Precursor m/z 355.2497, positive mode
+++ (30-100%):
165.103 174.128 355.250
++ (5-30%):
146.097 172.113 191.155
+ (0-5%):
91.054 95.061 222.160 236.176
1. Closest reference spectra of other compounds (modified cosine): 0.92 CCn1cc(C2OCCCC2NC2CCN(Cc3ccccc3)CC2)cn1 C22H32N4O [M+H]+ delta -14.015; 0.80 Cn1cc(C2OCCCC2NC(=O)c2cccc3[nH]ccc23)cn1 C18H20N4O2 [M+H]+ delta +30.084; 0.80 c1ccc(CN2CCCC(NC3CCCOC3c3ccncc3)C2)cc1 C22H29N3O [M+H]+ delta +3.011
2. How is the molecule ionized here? [M+H]+
3. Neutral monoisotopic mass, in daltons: 354.2420
4. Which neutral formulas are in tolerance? C21H30N4O (+1.3 ppm), C20H35ClN2O (-3.9 ppm), C10H30N10O4 (-7.7 ppm); 23 CHNOPSFCl formulas within 10 ppm
5. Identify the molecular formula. C21H30N4O
6. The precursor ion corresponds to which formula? C21H31N4O+
7. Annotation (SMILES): Cn1cc(C2OCCCC2NC2CCN(Cc3ccccc3)CC2)cn1
8. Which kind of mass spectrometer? Bruker timsTOF Pro 2
9. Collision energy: 20 eV
10. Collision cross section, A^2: 184.3
